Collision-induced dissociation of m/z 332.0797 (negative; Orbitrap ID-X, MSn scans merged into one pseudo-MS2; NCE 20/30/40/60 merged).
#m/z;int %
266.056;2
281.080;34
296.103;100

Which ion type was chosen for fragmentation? [M+Cl]-. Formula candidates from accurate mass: C10H16N7O2P (0.0 ppm), C12H19F3NO2P (-0.8 ppm), C8H19N5O5S (-1.3 ppm), C16H18ClF2N (+2.4 ppm), C16H15N3O3 (-3.5 ppm); 17 CHNOPSFCl formulas within 5 ppm. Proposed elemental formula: C16H15N3O3. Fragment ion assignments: 296.103 C16H14N3O3-; 281.080 C15H11N3O3-. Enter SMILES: COc1cc2ncnc(Nc3cccc(O)c3)c2cc1OC. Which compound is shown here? whi-p180.
